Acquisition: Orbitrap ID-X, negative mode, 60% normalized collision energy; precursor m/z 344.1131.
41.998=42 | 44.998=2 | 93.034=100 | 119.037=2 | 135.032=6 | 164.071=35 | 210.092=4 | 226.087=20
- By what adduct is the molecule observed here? [M+HCOO]-
- Elemental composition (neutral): C17H17NO4
- Key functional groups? carboxylic acid, amide, benzene ring
- Output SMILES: CCOc1ccc(C(=O)NCc2cccc(C(=O)O)c2)cc1
